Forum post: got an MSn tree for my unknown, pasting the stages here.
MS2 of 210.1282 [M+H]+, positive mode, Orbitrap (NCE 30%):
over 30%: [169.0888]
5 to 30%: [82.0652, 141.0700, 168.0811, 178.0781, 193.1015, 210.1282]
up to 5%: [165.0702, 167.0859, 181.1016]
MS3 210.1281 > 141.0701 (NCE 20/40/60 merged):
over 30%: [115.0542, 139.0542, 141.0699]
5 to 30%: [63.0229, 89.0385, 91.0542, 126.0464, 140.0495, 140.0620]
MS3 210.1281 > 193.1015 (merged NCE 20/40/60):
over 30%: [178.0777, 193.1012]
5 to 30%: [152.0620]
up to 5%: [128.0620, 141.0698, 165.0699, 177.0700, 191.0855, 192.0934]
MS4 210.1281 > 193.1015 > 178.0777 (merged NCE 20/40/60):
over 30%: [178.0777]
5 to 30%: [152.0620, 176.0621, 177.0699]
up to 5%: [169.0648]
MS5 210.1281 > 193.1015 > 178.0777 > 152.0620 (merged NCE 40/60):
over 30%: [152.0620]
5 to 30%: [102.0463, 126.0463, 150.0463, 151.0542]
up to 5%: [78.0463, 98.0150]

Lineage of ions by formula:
C15H16N+ -(C4H7N)-> C11H9+
C15H16N+ -(H3N)-> C15H13+ -(CH3)-> C14H10+ -(C2H2)-> C12H8+
formula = C15H15N
smiles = c1ccc2cc(C34CNCC3C4)ccc2c1
name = Centanafadine
